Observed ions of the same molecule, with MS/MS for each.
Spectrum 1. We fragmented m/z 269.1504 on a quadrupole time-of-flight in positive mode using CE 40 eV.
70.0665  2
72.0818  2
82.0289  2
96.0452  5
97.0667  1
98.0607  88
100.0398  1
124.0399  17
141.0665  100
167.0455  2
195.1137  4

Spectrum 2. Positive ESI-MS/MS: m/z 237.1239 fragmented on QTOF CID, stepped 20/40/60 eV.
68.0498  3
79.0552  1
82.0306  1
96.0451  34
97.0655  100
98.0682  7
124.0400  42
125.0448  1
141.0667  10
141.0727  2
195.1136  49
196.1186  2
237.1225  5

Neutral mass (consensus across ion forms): 268.1431 from 269.1504 as [M+H]+; 268.1428 from 237.1239 as [M+H-CH3OH]+
Question: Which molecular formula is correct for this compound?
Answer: C13H20N2O4
Question: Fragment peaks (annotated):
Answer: from the [M+H]+ precursor, 195.1137 C10H15N2O2+, 141.0665 C6H9N2O2+, 124.0399 C6H6NO2+, 98.0607 C5H8NO+, 96.0452 C5H6NO+
Question: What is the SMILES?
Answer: O=C(CC(C)(CC)NC(=O)c1oc(C)nc1C)OC
